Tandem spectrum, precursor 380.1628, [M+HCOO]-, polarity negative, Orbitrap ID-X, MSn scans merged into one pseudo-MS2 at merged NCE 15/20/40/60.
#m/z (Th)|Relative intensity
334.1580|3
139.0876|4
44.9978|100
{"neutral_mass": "335.1645", "formula": "C17H22FN3O3", "fragments": "334.1580 C17H21FN3O3-; 139.0876 C7H11N2O-", "rdbe": "8", "smiles": "COc1ccc(CCNC(=O)N2CCN(C3CC3)C(=O)C2)cc1F"}
